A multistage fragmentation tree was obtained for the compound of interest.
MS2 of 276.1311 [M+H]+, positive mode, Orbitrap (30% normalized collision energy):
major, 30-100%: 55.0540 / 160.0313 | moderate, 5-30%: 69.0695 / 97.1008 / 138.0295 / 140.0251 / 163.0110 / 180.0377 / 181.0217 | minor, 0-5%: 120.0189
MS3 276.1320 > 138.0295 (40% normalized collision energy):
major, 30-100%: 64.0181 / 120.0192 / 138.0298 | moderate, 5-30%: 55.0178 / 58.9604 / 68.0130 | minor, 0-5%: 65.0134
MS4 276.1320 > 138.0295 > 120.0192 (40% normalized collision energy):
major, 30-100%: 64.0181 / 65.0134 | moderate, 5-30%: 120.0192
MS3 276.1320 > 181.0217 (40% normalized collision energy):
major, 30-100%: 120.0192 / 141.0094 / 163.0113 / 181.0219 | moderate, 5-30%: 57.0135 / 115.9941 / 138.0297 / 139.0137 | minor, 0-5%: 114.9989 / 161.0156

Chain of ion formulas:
C12H17F3N3O+ -(C4H14FN)-> C8H3F2N2O+
1. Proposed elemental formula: C12H16F3N3O
2. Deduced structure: C(=O)(NC1CC(C(C)C)C1)c1[nH]ncc1C(F)(F)F
